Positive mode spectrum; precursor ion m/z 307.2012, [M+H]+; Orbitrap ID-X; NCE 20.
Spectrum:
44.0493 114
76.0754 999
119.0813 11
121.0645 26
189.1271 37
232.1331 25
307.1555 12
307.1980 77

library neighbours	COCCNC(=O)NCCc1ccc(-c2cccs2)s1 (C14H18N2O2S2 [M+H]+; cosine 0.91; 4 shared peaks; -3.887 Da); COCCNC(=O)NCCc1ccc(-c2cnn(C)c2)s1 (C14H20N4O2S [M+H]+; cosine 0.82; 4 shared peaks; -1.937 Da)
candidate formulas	C17H26N2O3 (-1.4 ppm), C12H27ClN6O (+1.4 ppm), C10H23FN8O2 (+3.7 ppm), C17H29ClF2 (+4.4 ppm); 7 CHNOPSFCl formulas within 5 ppm
formula	C17H26N2O3
smiles	COCCNC(=O)NCC1(c2ccc(OC)cc2)CCCC1
